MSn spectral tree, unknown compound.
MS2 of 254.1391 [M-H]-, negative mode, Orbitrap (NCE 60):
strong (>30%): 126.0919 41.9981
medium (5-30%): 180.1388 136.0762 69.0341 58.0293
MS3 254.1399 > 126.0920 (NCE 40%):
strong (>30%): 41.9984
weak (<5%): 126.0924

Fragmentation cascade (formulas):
C13H20NO4- -(C6H8O3)-> C7H12NO-
FORMULA	C13H21NO4
SMILES	O=C(O)C1CCCC(C(=O)NCC2(CO)CC2)C1
